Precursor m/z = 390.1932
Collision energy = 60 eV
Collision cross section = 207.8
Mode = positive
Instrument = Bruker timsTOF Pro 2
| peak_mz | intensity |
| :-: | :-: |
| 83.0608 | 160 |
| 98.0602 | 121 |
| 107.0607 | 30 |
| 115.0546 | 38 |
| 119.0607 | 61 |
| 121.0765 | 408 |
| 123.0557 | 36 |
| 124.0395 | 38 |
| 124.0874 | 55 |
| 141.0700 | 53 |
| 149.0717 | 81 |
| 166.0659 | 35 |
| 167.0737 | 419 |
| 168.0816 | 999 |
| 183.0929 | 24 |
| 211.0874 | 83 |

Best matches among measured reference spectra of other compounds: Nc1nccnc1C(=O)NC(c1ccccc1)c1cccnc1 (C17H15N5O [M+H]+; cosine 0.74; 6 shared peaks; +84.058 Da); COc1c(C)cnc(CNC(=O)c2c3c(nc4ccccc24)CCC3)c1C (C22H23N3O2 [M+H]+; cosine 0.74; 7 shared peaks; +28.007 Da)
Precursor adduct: [M+H]+
From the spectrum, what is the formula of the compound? C22H23N5O2
What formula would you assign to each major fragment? 168.0816 C12H10N+; 167.0737 C12H9N+; 121.0765 C7H9N2+
Assigned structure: CN1C(=O)CC(C(=O)NCc2ccc(-c3ccncc3)cc2)C1c1nccn1C
